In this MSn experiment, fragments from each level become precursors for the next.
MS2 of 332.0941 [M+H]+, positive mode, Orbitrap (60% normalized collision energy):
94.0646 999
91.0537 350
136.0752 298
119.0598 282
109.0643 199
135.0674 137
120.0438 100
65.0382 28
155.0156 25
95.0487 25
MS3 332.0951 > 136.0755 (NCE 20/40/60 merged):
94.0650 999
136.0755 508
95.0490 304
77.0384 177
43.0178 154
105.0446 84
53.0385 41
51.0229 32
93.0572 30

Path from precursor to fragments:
C17H18NO4S+ -(C9H8O3S)-> C8H10NO+
1. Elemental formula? C17H17NO4S
2. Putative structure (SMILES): CC(=O)Nc1ccc(C(=O)CS(=O)(=O)c2ccc(C)cc2)cc1
